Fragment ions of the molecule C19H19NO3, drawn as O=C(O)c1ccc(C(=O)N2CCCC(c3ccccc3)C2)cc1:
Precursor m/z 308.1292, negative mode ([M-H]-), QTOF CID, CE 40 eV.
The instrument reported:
>30%:
264.141 [C18H18NO-]
5-30%:
77.040 [C6H5-] 131.086 [C10H11-] 158.097 [C11H12N-] 172.077 [C11H10NO-] 184.076 [C12H10NO-]
<5%:
91.056 [C7H7-]
